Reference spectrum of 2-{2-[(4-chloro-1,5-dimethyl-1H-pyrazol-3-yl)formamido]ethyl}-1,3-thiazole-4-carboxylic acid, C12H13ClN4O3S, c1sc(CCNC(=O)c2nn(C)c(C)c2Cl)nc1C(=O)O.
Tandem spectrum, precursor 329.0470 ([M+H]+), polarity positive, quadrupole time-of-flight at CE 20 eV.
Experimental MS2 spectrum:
112.0222 <7%>
138.0014 <33%>
156.0121 <74%>
157.0169 <78%>
174.0436 <100%>
267.0473 <4%>
311.0368 <12%>
329.0478 <16%>
